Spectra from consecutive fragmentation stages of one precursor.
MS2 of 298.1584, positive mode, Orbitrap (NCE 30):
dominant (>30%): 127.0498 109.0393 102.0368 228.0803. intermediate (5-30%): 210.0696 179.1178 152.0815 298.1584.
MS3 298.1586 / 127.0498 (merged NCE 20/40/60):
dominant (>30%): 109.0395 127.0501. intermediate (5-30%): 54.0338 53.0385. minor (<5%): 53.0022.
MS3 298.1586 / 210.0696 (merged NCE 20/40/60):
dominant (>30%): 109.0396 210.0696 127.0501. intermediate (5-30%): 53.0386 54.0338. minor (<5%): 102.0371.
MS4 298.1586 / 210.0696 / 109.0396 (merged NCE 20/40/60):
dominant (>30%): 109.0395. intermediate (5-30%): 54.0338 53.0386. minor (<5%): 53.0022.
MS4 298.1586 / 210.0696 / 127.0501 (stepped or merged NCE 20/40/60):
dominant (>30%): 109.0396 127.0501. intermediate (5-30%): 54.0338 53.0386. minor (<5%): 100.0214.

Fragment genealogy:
C14H24N3O2S+, minus C5H12O gives C9H12N3OS+, minus C4H7NS gives C5H5N2O+
Adduct: [M+H]+
Formula: C14H23N3O2S
Smiles: CCC(CC)n1nc(C)cc1C(=O)N1CC[S+]([O-])CC1
